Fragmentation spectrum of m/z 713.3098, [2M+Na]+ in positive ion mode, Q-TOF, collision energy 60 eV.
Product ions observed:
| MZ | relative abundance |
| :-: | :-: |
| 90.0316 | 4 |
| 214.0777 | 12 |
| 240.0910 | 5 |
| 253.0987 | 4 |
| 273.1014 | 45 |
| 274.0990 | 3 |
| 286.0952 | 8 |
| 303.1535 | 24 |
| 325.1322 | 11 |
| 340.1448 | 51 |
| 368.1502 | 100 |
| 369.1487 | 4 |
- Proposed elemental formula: C17H20FN5O2
- Elucidated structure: CC(OCC1CC1)C(=O)Nc1cc(-n2nnnc2C2CC2)ccc1F
- Compound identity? N-[5-(5-cyclopropyl-1H-1,2,3,4-tetrazol-1-yl)-2-fluorophenyl]-2-(cyclopropylmethoxy)propanamide
